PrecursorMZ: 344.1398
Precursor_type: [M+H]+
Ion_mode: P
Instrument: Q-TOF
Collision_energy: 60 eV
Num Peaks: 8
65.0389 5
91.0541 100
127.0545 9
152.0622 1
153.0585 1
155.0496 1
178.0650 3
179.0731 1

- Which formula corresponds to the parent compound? C21H17N3O2
- Annotation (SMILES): O=C(Cc1noc(-c2cccc3ccccc23)n1)NCc1ccccc1
